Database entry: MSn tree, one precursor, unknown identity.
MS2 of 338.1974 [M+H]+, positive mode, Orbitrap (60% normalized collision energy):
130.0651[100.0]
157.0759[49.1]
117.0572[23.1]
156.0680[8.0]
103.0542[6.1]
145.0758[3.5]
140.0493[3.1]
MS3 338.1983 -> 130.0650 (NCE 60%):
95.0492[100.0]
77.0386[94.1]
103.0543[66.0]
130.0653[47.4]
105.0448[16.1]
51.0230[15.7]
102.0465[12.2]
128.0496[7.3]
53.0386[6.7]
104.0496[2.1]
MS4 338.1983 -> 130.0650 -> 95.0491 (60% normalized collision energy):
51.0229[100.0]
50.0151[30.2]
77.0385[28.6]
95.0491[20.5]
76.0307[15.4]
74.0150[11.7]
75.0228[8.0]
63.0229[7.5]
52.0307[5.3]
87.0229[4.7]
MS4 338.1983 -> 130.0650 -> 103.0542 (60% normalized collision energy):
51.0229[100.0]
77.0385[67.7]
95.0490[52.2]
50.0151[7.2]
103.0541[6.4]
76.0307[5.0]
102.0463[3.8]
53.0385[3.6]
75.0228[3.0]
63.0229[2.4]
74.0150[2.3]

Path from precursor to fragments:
C19H24N5O+ -(C10H16N4O)-> C9H8N+ -(CHN)-> C8H7+
1. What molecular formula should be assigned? C19H23N5O
2. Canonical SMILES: OC1CC(Cn2cccn2)CC1NCc1ccnn1-c1ccccc1
